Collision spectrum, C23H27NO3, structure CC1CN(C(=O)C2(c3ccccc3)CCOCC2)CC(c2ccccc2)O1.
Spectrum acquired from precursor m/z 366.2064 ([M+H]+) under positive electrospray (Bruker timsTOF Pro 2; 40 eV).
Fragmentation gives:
- Low abundance, 0-5%: 105.034 / 116.061
- Less abundant, 5-30%: 103.055 / 128.062 / 160.113 / 133.065 / 83.049 / 178.124 / 133.102 / 115.054
- Abundant, 30-100%: 131.086 / 91.055 / 143.086 / 161.097 / 105.070 / 117.070
Collision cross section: 183.6
